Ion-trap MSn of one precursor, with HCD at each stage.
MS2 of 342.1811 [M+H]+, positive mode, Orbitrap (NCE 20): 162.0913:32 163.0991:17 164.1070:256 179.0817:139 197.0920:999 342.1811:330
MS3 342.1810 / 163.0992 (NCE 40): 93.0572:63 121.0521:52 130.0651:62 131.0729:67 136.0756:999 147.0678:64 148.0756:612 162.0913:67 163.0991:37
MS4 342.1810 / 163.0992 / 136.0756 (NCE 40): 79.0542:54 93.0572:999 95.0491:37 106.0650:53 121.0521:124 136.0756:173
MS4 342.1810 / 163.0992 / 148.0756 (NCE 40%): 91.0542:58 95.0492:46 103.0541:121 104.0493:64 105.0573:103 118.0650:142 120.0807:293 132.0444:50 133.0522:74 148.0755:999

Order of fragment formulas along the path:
C19H24N3O3+, minus C9H11N2O2 gives C10H13NO+, minus C2H3 gives C8H10NO+
C19H24N3O3+, minus C9H11N2O2 gives C10H13NO+, minus CH3 gives C9H10NO+
1. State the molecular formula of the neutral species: C19H23N3O3
2. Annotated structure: COc1ccc2c(c1)CCCN2C(=O)c1n[nH]c2c1CC(C)OC2C
